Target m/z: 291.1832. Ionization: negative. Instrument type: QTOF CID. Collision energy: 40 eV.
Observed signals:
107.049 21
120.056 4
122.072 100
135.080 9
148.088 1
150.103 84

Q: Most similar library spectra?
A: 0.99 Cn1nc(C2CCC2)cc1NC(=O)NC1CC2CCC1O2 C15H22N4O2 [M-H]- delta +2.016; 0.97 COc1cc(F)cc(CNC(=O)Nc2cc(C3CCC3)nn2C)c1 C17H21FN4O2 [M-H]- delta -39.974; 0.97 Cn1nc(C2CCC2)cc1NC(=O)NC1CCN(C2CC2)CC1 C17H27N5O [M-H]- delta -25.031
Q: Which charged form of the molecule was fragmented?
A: [M-H]-
Q: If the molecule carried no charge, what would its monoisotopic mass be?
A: 292.1899
Q: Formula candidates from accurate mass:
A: C8H24N10S (-0.5 ppm), C15H24N4O2 (+1.9 ppm), C14H29ClN2O2 (-4.4 ppm); 10 CHNOPSFCl formulas within 10 ppm
Q: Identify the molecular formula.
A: C15H24N4O2
Q: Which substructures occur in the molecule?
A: urea; pyrazole
Q: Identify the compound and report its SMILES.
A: Cn1nc(C2CCC2)cc1NC(=O)NC1(C)CCOCC1
